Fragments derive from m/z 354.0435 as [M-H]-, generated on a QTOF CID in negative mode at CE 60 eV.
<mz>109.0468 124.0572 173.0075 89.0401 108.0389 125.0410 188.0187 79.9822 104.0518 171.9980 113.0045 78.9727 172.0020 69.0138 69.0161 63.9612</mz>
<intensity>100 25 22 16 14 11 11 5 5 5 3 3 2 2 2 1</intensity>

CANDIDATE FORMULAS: C13H13F4NO4S (+1.8 ppm), C13H14ClF4N3S (-7.1 ppm), C9H15ClF4N3O3P (+9.0 ppm); 123 CHNOPSFCl formulas within 10 ppm
FORMULA: C13H13F4NO4S
PRECURSOR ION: C13H12F4NO4S-
SMILES: C1(C(F)(F)F)CN(S(=O)(=O)c2cc(C)cc(F)c2)CC1C(=O)O
